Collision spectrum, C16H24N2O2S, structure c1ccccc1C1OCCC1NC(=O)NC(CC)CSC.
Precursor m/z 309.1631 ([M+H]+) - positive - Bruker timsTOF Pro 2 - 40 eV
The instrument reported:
| m/z | rel. int. | ion |
|---|---|---|
| 164.1077 | 51 | C10H14NO+ |
| 147.0812 | 18 | C10H11O+ |
| 146.0972 | 88 | C10H12N+ |
| 134.0974 | 87 | C9H12N+ |
| 129.0707 | 100 | C10H9+ |
| 128.0627 | 22 | C10H8+ |
| 118.0682 | 20 | C5H12NS+ |
| 117.0707 | 53 | C9H9+ |
| 115.0551 | 15 | C9H7+ |
| 103.0582 | 29 | C5H11S+ |
| 91.0549 | 86 | C7H7+ |
CCS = 175.4
